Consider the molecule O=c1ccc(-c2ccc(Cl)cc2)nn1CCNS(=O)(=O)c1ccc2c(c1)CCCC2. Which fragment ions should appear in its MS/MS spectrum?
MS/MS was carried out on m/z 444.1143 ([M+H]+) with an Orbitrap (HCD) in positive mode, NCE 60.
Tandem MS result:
# DOMINANT
91.054 159.092 232.064 233.048
# INTERMEDIATE
130.078 131.085 149.096 179.053
